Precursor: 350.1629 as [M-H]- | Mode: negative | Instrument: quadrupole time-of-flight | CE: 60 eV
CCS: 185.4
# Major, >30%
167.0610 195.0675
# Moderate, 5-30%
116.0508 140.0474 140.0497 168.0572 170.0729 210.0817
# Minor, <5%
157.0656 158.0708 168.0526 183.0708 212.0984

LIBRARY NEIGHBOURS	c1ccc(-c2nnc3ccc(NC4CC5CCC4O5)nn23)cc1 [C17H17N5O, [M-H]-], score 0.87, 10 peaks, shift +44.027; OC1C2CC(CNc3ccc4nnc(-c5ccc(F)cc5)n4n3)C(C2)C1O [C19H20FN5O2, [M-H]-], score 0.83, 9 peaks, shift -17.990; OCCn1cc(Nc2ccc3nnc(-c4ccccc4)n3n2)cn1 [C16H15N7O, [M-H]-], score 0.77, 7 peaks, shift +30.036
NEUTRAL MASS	351.1695
CANDIDATE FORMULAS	C10H23FN9O2P (+1.5 ppm), C19H21N5O2 (+1.9 ppm), C18H25NO6 (+5.7 ppm); 40 CHNOPSFCl formulas within 10 ppm
FORMULA	C19H21N5O2
FRAGMENTS	195.0675 C11H7N4-
GROUPS	alcohol, benzene ring
SMILES	C1(O)C2CC(CNc3ccc4nnc(-c5ccccc5)n4n3)C(C2)C1O
